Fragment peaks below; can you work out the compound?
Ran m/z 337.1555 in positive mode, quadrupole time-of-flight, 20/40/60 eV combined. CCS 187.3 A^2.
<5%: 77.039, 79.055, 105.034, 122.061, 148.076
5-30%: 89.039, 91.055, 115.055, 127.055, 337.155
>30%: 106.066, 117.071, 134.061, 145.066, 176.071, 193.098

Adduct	[M+H]+
Formula	C20H20N2O3
Smiles	CC(=O)NCc1ccc(C(=O)NCCc2cc3ccccc3o2)cc1
